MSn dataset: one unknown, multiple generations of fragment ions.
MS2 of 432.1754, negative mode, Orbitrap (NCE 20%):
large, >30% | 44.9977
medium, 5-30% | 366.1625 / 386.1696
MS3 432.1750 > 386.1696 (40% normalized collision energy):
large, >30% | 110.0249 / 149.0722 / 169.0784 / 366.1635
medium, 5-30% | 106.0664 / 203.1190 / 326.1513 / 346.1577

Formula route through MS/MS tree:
C19H25F3N3O5- -(CH2O2)-> C18H23F3N3O3-
Adduct	[M+HCOO]-
Formula	C18H24F3N3O3
Smiles	O=C(NC1CCN(C(=O)c2ccoc2)CC1)C1CCCN(CC(F)(F)F)C1
